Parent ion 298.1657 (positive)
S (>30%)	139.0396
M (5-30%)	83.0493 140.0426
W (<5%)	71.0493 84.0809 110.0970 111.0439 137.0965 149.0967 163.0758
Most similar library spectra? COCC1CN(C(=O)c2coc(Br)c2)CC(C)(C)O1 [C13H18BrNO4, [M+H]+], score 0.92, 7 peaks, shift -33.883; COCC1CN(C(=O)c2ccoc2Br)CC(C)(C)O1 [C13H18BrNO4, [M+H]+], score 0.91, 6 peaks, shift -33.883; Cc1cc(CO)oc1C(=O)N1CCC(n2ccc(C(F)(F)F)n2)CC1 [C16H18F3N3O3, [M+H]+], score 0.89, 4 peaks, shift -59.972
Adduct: [M+H]+
Possible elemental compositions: C16H27NS2 (-0.2 ppm), C15H23NO5 (+2.7 ppm), C15H24ClN3O (-8.0 ppm), C10H21F2N5O3 (-9.5 ppm); 18 CHNOPSFCl formulas within 10 ppm
Formula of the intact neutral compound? C15H23NO5
Exercise: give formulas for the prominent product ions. 139.0396 C7H7O3+, 84.0809 C5H10N+, 83.0493 C5H7O+
Inferred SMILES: COCC1CN(C(=O)c2oc(CO)cc2C)CC(C)(C)O1
MS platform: Bruker timsTOF Pro 2
Collision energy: 40 eV
CCS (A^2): 166.6
